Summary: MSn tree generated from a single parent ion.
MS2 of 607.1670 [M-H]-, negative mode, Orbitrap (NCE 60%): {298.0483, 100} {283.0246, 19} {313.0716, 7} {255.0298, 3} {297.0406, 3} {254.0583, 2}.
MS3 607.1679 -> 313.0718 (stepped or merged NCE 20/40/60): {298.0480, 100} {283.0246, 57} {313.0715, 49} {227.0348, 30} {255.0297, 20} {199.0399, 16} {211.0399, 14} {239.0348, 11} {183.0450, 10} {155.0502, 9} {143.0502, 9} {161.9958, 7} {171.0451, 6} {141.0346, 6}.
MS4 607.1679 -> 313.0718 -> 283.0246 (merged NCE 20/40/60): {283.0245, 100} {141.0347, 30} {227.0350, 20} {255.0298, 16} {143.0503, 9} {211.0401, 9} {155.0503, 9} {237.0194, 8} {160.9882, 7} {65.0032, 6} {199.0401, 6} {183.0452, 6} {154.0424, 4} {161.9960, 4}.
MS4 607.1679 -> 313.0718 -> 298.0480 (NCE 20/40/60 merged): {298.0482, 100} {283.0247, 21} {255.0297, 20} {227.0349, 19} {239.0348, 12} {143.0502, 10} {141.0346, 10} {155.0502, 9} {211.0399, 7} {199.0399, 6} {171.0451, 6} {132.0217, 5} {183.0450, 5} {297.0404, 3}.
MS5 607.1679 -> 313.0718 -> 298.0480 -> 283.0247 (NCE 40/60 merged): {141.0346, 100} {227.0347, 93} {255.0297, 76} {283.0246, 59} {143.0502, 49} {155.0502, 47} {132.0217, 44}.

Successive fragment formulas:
C28H31O15- -(C11H18O9)-> C17H13O6- -(C2H6)-> C15H7O6-
C28H31O15- -(C11H18O9)-> C17H13O6- -(CH3)-> C16H10O6- -(CH3)-> C15H7O6-
State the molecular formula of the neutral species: C28H32O15. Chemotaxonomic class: Phenylpropanoids and polyketides / Isoflavonoids. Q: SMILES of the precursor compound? COc1ccc(-c2coc3cc(OC4OC(COC5OCC(O)C(O)C5O)C(O)C(O)C4O)c(OC)c(O)c3c2=O)cc1. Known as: Kakkalide.
